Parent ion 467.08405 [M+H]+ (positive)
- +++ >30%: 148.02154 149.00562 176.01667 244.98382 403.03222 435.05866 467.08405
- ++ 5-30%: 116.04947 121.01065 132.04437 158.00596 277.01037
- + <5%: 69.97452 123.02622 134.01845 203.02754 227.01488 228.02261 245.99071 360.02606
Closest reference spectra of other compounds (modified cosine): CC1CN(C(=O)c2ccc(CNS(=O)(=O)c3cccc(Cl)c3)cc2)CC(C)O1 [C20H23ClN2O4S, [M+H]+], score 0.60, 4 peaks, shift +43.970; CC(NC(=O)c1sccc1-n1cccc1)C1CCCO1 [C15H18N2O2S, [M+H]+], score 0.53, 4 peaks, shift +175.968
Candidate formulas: C22H18N4O4S2 (-0.4 ppm), C25H14F4N2OS (+1.0 ppm), C19H16F2N4O6S (+2.0 ppm), C16H15ClN8O7 (+3.3 ppm); 230 CHNOPSFCl formulas within 5 ppm
Neutral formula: C22H18N4O4S2
Identify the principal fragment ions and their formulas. 435.05866 C21H15N4O3S2+, 403.03222 C20H11N4O2S2+, 360.02606 C19H10N3OS2+, 203.02754 C10H7N2OS+, 158.00596 C9H4NS+
Losses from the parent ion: CH4O (methanol) to 435.05866
Which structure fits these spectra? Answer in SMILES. COC(=O)Nc1sc(-c2nc(-c3ccccc3)c(NC(=O)OC)s2)nc1-c1ccccc1
Which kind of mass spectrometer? Orbitrap ID-X
Energy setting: NCE 20/45/60 merged
